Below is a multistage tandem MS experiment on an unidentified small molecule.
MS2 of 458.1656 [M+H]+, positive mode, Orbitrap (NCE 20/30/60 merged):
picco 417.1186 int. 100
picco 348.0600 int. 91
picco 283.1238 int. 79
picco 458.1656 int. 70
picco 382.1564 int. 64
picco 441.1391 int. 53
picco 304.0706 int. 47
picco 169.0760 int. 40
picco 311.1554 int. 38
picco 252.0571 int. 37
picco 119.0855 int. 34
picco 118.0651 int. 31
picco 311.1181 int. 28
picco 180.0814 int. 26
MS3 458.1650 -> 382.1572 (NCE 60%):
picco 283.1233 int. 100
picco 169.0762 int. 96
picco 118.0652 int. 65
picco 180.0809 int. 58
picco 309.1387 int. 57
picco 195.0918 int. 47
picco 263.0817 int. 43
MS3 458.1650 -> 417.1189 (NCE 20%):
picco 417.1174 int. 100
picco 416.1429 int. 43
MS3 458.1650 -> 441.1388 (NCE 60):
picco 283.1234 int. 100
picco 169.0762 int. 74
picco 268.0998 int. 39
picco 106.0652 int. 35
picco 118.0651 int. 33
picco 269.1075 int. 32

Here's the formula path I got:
C25H24N5O2S+ -(H9S)-> C25H15N5O2+
C25H24N5O2S+ -(H3N)-> C25H21N4O2S+
1. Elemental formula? C25H23N5O2S
2. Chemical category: Organoheterocyclic compounds > Indoles and derivatives > N-alkylindoles
3. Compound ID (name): bisindolylmaleimide IX
4. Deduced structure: Cn1cc(C2=C(c3cn(CCCSC(=N)N)c4ccccc34)C(=O)NC2=O)c2ccccc21
